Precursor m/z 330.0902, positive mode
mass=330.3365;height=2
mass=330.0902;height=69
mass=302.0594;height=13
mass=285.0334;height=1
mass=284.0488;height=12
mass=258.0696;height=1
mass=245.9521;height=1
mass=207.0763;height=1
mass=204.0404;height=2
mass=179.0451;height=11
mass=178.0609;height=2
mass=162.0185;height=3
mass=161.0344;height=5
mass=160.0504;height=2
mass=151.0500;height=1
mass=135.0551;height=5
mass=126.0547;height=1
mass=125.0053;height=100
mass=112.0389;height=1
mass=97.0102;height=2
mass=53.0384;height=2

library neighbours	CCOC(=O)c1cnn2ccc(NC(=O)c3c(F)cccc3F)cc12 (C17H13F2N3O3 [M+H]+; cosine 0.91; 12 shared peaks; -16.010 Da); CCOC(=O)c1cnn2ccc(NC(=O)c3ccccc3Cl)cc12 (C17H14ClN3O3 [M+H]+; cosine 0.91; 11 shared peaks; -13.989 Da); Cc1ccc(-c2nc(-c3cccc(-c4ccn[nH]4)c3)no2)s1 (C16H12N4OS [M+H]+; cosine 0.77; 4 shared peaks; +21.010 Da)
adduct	[M+H]+
formula	C16H15N3O3S
precursor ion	C16H16N3O3S+
fragments	302.0594 C14H12N3O3S+, 284.0488 C14H10N3O2S+, 161.0344 C8H5N2O2+, 135.0551 C7H7N2O+, 125.0053 C6H5OS+
smiles	CCOC(=O)c1cnn2ccc(NC(=O)c3cc(C)cs3)cc12
instrument	Orbitrap ID-X
collision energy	NCE 20/30/45/60 merged
